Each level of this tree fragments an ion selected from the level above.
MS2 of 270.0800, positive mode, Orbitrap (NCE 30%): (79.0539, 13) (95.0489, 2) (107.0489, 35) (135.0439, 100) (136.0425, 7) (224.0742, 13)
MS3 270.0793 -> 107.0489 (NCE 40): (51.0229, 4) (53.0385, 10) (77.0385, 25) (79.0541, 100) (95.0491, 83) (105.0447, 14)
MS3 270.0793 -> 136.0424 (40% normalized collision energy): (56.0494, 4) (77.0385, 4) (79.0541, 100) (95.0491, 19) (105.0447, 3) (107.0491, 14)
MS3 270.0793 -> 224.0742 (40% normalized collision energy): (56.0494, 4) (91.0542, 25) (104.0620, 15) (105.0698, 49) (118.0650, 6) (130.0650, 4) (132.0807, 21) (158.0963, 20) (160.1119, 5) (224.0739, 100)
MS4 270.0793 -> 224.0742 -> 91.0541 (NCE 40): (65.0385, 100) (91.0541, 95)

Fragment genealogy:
C12H16NO4S+ -(C5H9NO3S)-> C7H7O+
C12H16NO4S+ -(C8H6O2)-> C4H10NO2S+
C12H16NO4S+ -(CH2O2)-> C11H14NO2S+ -(C4H7NO2S)-> C7H7+
Adduct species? [M+H]+. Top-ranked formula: C12H15NO4S. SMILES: O=C(O)C(c1ccccc1)N1CCS(=O)(=O)CC1.
